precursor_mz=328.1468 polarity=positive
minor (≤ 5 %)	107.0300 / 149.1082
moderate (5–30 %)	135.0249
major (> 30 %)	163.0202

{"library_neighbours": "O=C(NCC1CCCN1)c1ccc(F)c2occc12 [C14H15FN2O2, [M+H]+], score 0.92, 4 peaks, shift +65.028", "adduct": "[M+H]+", "candidate_formulas": "C8H19F2N9OS (-1.9 ppm), C18H21N3OS (-3.1 ppm), C9H20F2N7O2P (+3.4 ppm), C18H18FN3O2 (+3.7 ppm), C8H22FN9S2 (-8.7 ppm); 41 CHNOPSFCl formulas within 10 ppm", "formula": "C18H18FN3O2", "smiles": "Cc1nn(C)cc1C1CCCN1C(=O)c1ccc(F)c2occc12", "instrument": "Bruker timsTOF Pro 2", "collision_energy": "40 eV"}
